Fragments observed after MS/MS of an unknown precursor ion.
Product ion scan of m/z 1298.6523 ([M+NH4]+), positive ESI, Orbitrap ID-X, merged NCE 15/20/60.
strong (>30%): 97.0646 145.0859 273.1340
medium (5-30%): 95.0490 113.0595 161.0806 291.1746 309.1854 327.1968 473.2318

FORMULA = C64H96O26
SMILES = O(C)C1CC(OC2CCC3(C)C(=CCC4(O)C3C(OC(C)=O)C(OC(=O)c3ccccc3)C3(C)C(C(C)=O)CCC43O)C2)OC(C)C1OC1CC(OC)C(OC2CC(OC)C(OC3OC(C)C(OC4OC(CO)C(O)C(O)C4O)C(OC)C3O)C(C)O2)C(C)O1
